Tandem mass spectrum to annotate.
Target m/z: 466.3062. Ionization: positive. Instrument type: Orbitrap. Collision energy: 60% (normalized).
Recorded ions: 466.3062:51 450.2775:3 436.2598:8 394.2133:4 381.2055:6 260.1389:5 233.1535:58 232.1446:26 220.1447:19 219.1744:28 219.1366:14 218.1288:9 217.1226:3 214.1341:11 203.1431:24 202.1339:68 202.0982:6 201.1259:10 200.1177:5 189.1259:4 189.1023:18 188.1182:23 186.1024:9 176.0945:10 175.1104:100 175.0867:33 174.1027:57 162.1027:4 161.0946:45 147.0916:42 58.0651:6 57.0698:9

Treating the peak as [M+H]+ leaves a neutral of 466.3062 - 1.0073 = 465.2989 Da.
31 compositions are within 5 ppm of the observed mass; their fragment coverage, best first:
C28H39N3O3 -0.5 ppm, 98%
C25H40FN3O4 -2.9 ppm, 97%
C22H40N7O2P +1.7 ppm, 96%
Rather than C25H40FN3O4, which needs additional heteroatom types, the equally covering C28H39N3O3 is selected (-0.5 ppm, RDBE 11).
Fragment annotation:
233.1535 C15H21O2+, loss of C13H19N3O
202.1339 C12H16N3+, loss of C16H24O3
175.1104 C10H13N3+, loss of C18H27O3
174.1027 C10H12N3+, loss of C18H28O3
161.0946 C9H11N3+, loss of C19H29O3
Result: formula C28H39N3O3, SMILES Cc1cc2nc(NCCCO)n(CC(=O)c3cc(C(C)(C)C)c(O)c(C(C)(C)C)c3)c2cc1C
Assign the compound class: Organic oxygen compounds > Organooxygen compounds > Carbonyl compounds
